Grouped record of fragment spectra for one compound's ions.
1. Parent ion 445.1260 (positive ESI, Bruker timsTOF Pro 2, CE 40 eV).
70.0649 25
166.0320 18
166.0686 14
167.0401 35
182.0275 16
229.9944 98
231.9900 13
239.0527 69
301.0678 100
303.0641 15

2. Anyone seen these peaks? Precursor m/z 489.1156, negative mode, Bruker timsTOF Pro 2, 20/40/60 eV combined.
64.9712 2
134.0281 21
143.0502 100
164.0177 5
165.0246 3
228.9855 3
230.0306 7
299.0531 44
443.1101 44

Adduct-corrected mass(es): 444.1187 from 445.1260 as [M+H]+; 444.1174 from 489.1156 as [M+HCOO]-.
Determine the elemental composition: C22H24N2O4S2. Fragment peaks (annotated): from the [M+HCOO]- precursor, 443.1101 C22H23N2O4S2-; 299.0531 C12H15N2O3S2-; 230.0306 C9H12NO2S2-; 143.0502 C10H7O-; 134.0281 C4H8NO2S-. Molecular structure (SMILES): O=C(Cc1ccc(S(=O)(=O)N2CCCC2)s1)NCCOc1ccc2ccccc2c1.
